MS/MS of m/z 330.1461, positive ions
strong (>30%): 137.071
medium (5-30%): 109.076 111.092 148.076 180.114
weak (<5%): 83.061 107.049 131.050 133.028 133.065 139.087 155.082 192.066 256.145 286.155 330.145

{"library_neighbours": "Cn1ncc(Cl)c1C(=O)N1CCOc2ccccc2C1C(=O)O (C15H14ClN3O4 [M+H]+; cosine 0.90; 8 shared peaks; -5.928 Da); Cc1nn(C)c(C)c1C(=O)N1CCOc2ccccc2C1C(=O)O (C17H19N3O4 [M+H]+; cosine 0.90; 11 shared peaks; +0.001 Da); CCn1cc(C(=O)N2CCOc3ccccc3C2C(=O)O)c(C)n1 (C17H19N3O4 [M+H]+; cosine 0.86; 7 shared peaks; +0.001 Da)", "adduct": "[M+H]+", "formula": "C17H19N3O4", "smiles": "c1(C(=O)N2CCOc3ccccc3C2C(=O)O)cc(CC)nn1C", "name": "4-(3-ethyl-1-methyl-1H-pyrazole-5-carbonyl)-2,3,4,5-tetrahydro-1,4-benzoxazepine-5-carboxylic acid", "instrument": "Bruker timsTOF Pro 2", "collision_energy": "40 eV"}
